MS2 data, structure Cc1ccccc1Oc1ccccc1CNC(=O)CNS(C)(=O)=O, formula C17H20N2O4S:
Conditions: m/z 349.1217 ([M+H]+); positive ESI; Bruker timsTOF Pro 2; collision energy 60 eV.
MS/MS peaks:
154.0781 (100), 153.0701 (70), 181.0659 (66), 182.0710 (39), 141.0692 (33), 91.0536 (33), 178.0769 (29), 179.0842 (24), 128.0612 (21), 152.0616 (20), 178.0806 (12), 169.1052 (11)
CCS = 258.0
